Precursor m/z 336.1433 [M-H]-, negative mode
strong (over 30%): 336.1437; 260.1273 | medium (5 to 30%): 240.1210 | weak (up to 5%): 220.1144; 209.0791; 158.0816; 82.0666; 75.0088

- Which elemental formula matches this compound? C15H22F3NO4
- Best-matching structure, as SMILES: COCC1(C(=O)O)CCCN1C(=O)C1CCCC(C(F)(F)F)C1
- Name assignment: 2-(methoxymethyl)-1-[3-(trifluoromethyl)cyclohexanecarbonyl]pyrrolidine-2-carboxylic acid
- MS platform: Bruker timsTOF Pro 2
- Energy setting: 20 eV
- CCS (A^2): 171.9
